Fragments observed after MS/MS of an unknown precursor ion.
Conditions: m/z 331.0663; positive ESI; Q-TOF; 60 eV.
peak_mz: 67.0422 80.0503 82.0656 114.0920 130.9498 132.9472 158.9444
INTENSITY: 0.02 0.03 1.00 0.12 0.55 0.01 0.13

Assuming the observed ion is [M+H]+, M is 331.0663 - 1.0073 = 330.0590 Da.
Allowing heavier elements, C13H19BrN2O3 fits at +3.4 ppm (RDBE 5).
Main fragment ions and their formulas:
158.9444 C5H4BrO+, loss of C8H16N2O2
130.9498 C4H4Br+, loss of C9H16N2O3
114.0920 C6H12NO+, loss of C7H8BrNO2
82.0656 C5H8N+, loss of C8H12BrNO3
80.0503 C5H6N+, loss of C8H14BrNO3
Spectrum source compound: COC1CC(C(=O)N(C)Cc2ccc(Br)o2)N(C)C1, C13H19BrN2O3.
